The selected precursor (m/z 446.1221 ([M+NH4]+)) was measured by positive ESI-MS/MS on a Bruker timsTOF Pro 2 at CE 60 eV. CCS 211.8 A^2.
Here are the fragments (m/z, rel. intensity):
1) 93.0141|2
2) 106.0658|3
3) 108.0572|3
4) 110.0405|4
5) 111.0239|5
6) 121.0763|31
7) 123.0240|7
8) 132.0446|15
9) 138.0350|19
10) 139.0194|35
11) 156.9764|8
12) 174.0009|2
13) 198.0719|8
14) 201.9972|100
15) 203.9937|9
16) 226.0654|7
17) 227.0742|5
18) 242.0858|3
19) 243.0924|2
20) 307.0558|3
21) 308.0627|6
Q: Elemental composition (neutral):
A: C18H21FN2O5S2
Q: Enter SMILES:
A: CC(C)(C)S(=O)(=O)Cc1cccc(NC(=O)c2ccc(S(N)(=O)=O)c(F)c2)c1
